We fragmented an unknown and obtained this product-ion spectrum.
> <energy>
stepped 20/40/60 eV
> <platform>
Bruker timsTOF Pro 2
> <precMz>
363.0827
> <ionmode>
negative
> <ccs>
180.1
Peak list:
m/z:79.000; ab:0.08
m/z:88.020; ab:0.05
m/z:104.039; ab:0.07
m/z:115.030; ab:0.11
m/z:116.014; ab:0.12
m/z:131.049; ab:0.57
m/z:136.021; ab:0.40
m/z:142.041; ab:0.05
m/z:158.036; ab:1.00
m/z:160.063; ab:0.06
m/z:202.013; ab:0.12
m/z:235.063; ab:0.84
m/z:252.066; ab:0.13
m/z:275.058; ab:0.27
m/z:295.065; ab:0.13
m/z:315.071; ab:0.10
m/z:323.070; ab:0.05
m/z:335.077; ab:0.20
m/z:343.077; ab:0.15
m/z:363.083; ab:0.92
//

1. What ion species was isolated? [M-H]-
2. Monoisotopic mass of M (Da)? 364.0896
3. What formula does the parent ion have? C15H10F3N6O2-
4. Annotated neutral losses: FH (hydrogen fluoride) to 343.077
5. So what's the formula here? C15H11F3N6O2
6. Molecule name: N-[3-(1H-1,2,3,4-tetrazol-1-yl)phenyl]-2-(2,2,2-trifluoroethoxy)pyridine-3-carboxamide
7. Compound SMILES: n1ncn(-c2cccc(NC(=O)c3cccnc3OCC(F)(F)F)c2)n1
